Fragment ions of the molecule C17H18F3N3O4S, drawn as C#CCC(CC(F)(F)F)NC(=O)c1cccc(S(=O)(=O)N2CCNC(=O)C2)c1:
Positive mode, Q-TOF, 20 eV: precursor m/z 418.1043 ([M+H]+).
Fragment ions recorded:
Mass;Abund;Ion
238.0684;0.03;
266.0596;0.18;C11H12N3O3S+
267.0439;0.49;C11H11N2O4S+
269.0422;0.04;
284.0698;0.10;C11H14N3O4S+
285.0613;0.04;
338.0603;0.04;C14H13FN3O4S+
390.1096;0.13;C16H19F3N3O3S+
400.0915;0.03;C17H17F3N3O3S+
418.1045;1.00;C17H19F3N3O4S+
CCS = 187.7
